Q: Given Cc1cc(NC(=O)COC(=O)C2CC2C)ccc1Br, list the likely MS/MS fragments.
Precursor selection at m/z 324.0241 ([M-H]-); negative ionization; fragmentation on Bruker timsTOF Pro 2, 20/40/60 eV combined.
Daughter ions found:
324.024	24
266.019	8
241.982	6
183.977	3
99.046	100
78.919	4
CCS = 172.7
